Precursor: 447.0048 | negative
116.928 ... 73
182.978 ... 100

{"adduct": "[M+Cl]-", "formula": "C19H17BrN4S", "smiles": "Brc1ccc(-c2nnc3sc(CNCCc4ccccc4)cn23)cc1", "instrument": "Orbitrap ID-X", "collision_energy": "NCE 15/20/60 merged"}
